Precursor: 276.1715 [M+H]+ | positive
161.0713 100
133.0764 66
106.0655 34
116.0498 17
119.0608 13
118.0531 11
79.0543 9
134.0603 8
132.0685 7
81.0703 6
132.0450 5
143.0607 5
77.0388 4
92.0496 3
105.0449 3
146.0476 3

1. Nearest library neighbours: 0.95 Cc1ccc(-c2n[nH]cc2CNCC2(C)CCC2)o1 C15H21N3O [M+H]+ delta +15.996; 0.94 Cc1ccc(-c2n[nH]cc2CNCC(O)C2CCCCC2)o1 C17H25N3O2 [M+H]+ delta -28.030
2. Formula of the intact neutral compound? C15H21N3O2
3. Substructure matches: alcohol; secondary amine; furan; pyrazole
4. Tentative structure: Cc1ccc(-c2n[nH]cc2CNCC2(CCO)CC2)o1
5. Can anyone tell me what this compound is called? 2-{1-[({[3-(5-methylfuran-2-yl)-1H-pyrazol-4-yl]methyl}amino)methyl]cyclopropyl}ethan-1-ol
6. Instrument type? Bruker timsTOF Pro 2
7. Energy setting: 40 eV
8. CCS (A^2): 163.7
